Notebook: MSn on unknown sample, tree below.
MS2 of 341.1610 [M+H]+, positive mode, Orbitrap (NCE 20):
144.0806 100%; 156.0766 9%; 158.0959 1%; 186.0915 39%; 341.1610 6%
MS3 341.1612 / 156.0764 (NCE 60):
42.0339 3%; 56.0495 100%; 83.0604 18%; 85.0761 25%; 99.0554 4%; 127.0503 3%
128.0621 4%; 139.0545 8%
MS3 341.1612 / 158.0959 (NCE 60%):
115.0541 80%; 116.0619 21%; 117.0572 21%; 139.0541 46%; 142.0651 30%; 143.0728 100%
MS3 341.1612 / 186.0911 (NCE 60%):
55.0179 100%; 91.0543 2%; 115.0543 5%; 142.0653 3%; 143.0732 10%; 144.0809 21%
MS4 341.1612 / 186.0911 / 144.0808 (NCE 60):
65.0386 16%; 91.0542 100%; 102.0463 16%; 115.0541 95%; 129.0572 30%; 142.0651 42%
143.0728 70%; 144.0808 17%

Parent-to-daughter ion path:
C18H21N4O3+, minus C12H11NO gives C6H10N3O2+
C18H21N4O3+, minus C7H9N3O3 gives C11H12N+
C18H21N4O3+, minus C6H9N3O2 gives C12H12NO+, minus C2H2O gives C10H10N+
{"formula": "C18H20N4O3", "smiles": "Cc1ccc2[nH]cc(CCC(=O)N3CCN4C(=O)NC(=O)C4C3)c2c1"}
